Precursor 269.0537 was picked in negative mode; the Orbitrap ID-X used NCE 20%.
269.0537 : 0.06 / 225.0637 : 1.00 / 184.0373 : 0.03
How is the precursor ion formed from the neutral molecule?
[M-H]-
Formula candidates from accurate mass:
C15H8F2N2O (+1.9 ppm), C12H9F3N2O2 (-2.4 ppm), C8H16FN2O3PS (+2.4 ppm), C8H15ClN2O6 (-3.3 ppm); 17 CHNOPSFCl formulas within 5 ppm
Write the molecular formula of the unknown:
C12H9F3N2O2
Enter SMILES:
Cc1nn(-c2ccccc2)c(C(F)(F)F)c1C(=O)O
What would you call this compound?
3-methyl-1-phenyl-5-(trifluoromethyl)-1H-pyrazole-4-carboxylic acid
